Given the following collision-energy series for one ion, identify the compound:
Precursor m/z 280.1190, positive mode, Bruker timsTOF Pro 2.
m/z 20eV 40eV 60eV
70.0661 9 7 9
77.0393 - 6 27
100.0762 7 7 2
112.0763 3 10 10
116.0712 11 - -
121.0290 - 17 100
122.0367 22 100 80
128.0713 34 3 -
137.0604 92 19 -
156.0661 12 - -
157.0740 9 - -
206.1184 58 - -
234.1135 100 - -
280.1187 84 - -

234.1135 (C13H16NO3+) is most intense at low collision energy but is overtaken by 121.0290 (C7H5O2+) at high collision energy.
Adduct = [M+H]+
Fragments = 234.1135 C13H16NO3+; 206.1184 C12H16NO2+; 156.0661 C7H10NO3+; 137.0604 C8H9O2+; 128.0713 C6H10NO2+; 122.0367 C7H6O2+; 121.0290 C7H5O2+; 116.0712 C5H10NO2+
Formula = C14H17NO5
Smiles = COc1ccccc1OCC(=O)N1CCCC1C(=O)O
